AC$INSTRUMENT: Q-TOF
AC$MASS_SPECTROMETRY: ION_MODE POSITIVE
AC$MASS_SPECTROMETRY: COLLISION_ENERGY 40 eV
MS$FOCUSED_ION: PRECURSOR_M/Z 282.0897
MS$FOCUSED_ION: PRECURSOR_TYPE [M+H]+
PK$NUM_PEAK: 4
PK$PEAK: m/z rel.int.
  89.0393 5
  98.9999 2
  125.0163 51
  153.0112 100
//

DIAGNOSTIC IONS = 125.0163 = chlorobenzyl
FORMULA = C14H16ClNO3
RDBE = 7
SMILES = Cc1cc(Cl)ccc1C(=O)N1CCCC1CC(=O)O
NAME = 2-[1-(4-chloro-2-methylbenzoyl)pyrrolidin-2-yl]acetic acid
